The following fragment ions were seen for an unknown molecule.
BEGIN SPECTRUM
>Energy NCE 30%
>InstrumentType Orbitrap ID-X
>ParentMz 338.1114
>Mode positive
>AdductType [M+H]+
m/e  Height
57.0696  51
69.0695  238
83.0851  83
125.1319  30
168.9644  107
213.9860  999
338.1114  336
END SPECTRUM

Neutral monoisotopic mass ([M+H]+): 338.1114 - 1.0073 = 337.1041 Da
Elemental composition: C17H24BrNO, 0.0 ppm, RDBE 6.
Given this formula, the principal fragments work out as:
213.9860 C8H9BrNO+, loss of C9H16
168.9644 C7H6Br+, loss of C10H19NO
125.1319 C9H17+, loss of C8H8BrNO
83.0851 C6H11+, loss of C11H14BrNO
69.0695 C5H9+, loss of C12H16BrNO
57.0696 C4H9+, loss of C13H16BrNO; butyl cation
Observed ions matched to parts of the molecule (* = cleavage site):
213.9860 *NC(=O)Cc1ccc(Br)cc1
168.9644 *Cc1ccc(Br)cc1
125.1319 *C1CC(C)CC(C)(C)C1
83.0851 *C(C)CC(*)(C)C
The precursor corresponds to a C17H24BrNO species with structure c1(Br)ccc(CC(=O)NC2CC(C)CC(C)(C)C2)cc1.
